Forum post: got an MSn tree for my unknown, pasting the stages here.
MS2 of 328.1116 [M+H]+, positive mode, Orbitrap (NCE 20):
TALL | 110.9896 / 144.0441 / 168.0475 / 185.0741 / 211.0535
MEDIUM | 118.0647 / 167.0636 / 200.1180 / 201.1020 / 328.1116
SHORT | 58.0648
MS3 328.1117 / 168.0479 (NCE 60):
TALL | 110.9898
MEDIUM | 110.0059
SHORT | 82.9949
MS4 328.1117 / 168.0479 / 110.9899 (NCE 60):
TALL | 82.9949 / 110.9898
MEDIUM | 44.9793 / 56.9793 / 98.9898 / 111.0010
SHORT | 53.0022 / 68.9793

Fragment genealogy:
C17H18N3O2S+, minus C9H8N2O gives C8H10NOS+, minus C3H7N gives C5H3OS+
formula	C17H17N3O2S
class	Indolecarboxylic acids and derivatives
smiles	N(CCCNC(=O)c1cccs1)C(=O)c1cc2ccccc2[nH]1
